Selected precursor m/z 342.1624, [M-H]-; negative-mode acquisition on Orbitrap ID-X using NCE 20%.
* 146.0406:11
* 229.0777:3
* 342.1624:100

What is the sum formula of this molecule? C19H22FN3O2
Inferred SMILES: O=C(NCC1CCN1C1CCOCC1)c1cc(F)c2ncccc2c1
